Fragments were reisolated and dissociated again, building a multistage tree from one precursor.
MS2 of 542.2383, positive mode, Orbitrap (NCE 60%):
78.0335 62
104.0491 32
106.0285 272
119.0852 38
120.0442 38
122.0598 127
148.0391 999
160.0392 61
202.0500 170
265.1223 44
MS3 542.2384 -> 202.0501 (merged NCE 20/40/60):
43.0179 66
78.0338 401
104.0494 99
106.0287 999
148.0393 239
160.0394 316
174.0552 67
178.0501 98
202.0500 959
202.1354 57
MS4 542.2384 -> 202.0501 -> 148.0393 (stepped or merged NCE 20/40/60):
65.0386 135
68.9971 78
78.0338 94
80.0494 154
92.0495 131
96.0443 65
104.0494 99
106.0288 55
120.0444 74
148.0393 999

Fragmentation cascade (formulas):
C29H36NO9+ -(C18H28O6)-> C11H8NO3+ -(C3H2O)-> C8H6NO2+
So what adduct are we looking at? [M+H]+. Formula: C29H35NO9. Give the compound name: 7-deacetylpyripyropene A. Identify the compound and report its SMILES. CC(=O)OCC1(C)C(OC(C)=O)CCC2(C)C1CC(O)C1(C)Oc3cc(-c4cccnc4)oc(=O)c3C(O)C21.
